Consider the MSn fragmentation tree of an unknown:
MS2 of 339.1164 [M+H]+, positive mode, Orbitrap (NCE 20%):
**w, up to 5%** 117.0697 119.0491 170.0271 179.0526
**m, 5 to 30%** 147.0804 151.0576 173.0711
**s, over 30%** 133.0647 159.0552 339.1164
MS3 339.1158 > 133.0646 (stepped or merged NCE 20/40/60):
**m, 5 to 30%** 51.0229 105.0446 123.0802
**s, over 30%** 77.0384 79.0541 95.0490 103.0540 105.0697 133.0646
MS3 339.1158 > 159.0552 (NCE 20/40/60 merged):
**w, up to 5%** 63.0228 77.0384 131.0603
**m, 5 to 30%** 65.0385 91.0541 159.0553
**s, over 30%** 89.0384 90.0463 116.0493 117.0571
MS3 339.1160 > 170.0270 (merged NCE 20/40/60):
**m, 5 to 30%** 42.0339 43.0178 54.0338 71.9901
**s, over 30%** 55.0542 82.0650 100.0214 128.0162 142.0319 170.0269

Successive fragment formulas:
C19H19N2O2S+ -(C10H10N2OS)-> C9H9O+
C19H19N2O2S+ -(C10H12OS)-> C9H7N2O+
FORMULA: C19H18N2O2S
SMILES: Cc1ccc(C)c(C(=O)CSc2nnc(-c3ccccc3C)o2)c1
NAME: 1-(2,5-dimethylphenyl)-2-{[5-(2-methylphenyl)-1,3,4-oxadiazol-2-yl]sulfanyl}ethanone
